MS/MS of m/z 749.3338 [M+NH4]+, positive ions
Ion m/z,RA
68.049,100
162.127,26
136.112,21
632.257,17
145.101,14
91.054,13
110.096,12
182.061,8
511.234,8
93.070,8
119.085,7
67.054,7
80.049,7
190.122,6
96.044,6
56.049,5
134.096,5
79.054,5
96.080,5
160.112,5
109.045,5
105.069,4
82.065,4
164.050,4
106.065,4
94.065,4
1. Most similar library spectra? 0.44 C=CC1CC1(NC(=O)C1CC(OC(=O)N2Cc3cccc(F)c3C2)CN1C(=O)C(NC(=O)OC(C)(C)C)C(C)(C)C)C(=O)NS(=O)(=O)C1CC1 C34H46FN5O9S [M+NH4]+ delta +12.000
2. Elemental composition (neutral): C35H46FN5O9S
3. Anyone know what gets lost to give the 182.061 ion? C26H41N5O7S
4. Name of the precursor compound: Danoprevir
5. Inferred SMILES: CC(C)(C)OC(=O)NC1CCCCCC=CC2CC2(C(=O)NS(=O)(=O)C2CC2)NC(=O)C2CC(OC(=O)N3Cc4cccc(F)c4C3)CN2C1=O
6. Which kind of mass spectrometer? Orbitrap ID-X
7. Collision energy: merged NCE 15/20/60
